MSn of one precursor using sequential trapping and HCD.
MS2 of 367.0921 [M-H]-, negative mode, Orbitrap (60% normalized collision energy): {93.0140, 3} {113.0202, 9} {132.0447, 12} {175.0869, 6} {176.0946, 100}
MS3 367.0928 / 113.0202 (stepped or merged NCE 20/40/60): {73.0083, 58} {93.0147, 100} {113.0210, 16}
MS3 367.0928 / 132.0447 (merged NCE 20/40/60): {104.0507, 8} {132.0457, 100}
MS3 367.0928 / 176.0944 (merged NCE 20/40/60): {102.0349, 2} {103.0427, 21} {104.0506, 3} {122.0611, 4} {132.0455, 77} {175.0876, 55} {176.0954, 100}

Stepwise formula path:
C17H17F2N2O3S-, minus C11H14N2O3S gives C6H3F2-
C17H17F2N2O3S-, minus C9H11F2NO2S gives C8H6NO-
C17H17F2N2O3S-, minus C7H5F2O2S gives C10H12N2O-
Elemental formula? C17H18F2N2O3S. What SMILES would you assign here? CN(C)C(=O)Cc1ccc(NS(=O)(=O)Cc2cc(F)cc(F)c2)cc1.
